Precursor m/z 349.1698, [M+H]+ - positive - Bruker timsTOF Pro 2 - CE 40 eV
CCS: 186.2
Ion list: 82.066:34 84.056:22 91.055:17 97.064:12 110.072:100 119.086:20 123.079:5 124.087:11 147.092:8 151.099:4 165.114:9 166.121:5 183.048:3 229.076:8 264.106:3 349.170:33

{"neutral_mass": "348.1620", "candidate_formulas": "C11H23F3N4O5 (+1.3 ppm), C17H24N4O2S (+1.5 ppm), C15H29N2O3PS (-3.2 ppm), C12H25ClN8S (+4.0 ppm); 57 CHNOPSFCl formulas within 10 ppm", "formula": "C17H24N4O2S", "fragments": "110.072 C5H8N3+, 84.056 C3H6N3+, 82.066 C5H8N+", "smiles": "CCCc1ccc(S(=O)(=O)N2CCC(c3nncn3C)CC2)cc1", "name": "4-(4-methyl-4H-1,2,4-triazol-3-yl)-1-(4-propylbenzenesulfonyl)piperidine"}
